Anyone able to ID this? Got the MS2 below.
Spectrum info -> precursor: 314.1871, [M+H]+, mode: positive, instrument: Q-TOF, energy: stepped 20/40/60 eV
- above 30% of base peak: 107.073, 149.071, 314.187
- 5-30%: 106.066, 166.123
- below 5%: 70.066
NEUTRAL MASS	313.1790
PRECURSOR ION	C18H24N3O2+
FRAGMENTS	166.123 C10H16NO+; 149.071 C8H9N2O+; 107.073 C7H9N+; 106.066 C7H8N+; 70.066 C4H8N+
DIAGNOSTIC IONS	70.066 = pyrrolinium (proline/pyrrolidine immonium)
FORMULA	C18H23N3O2
RDBE	9
GROUPS	urea; pyridine; pyrrolidine; furan
SMILES	C(=O)(NCc1ccc(C)nc1)N1CCCC1c1ccc(CC)o1
NAME	2-(5-ethylfuran-2-yl)-N-[(6-methylpyridin-3-yl)methyl]pyrrolidine-1-carboxamide
